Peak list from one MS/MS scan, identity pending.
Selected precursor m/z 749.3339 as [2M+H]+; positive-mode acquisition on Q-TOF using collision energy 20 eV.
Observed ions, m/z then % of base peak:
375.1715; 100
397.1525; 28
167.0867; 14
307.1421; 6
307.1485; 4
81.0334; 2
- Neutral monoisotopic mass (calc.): 374.1630
- Precursor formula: C46H45N4O6+
- Peak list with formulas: 375.1715 C23H23N2O3+; 307.1421 C19H19N2O2+; 167.0867 C13H11+
- Formula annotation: C23H22N2O3
- Which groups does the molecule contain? amide; lactam; benzene ring; furan
- Output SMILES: O=C(NC(c1ccccc1)c1ccccc1)C1CC(=O)N(Cc2ccco2)C1
- Identity: N-(diphenylmethyl)-1-[(furan-2-yl)methyl]-5-oxopyrrolidine-3-carboxamide
